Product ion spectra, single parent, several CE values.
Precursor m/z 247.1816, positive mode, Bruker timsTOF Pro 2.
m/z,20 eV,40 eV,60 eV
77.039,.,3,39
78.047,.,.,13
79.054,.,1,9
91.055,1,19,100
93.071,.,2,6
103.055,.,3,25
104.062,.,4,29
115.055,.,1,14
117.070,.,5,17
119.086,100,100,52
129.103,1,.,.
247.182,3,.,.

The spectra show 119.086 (C9H11+) as the strongest signal at low energy, with 91.055 (C7H7+) taking its place at high energy.
- Precursor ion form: [M+H]+
- Identify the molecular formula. C15H22N2O
- Can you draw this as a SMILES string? Cc1ccc(CNC2CCCCNC2=O)c(C)c1
